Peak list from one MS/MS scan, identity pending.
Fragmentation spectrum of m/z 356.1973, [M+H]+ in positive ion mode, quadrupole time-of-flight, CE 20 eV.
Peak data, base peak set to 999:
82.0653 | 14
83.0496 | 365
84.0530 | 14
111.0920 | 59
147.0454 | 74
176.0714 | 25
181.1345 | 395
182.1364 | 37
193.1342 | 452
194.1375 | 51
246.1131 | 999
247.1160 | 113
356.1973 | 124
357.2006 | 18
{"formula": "C20H25N3O3", "smiles": "Cc1nn(C)c(C)c1C1OCCC1CNC(=O)c1ccc2c(c1)COC2"}
